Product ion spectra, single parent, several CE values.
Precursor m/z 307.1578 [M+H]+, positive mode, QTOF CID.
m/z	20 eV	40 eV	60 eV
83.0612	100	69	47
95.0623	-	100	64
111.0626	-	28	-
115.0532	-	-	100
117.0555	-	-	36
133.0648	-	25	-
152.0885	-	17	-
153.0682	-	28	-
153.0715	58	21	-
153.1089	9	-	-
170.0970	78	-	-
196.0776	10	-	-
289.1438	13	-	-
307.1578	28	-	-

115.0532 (C9H7+) becomes the base peak at high energy, while 83.0612 (C4H7N2+) holds that role at low energy.
Question: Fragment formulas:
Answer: 196.0776 C10H11FNO2+; 153.0715 C9H10FO+; 152.0885 C9H11FN+; 133.0648 C9H9O+; 115.0532 C9H7+; 83.0612 C4H7N2+
Question: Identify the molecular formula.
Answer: C15H19FN4O2
Question: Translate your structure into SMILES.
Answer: CC(O)C(NC(=O)NCc1cnn(C)c1)c1ccccc1F
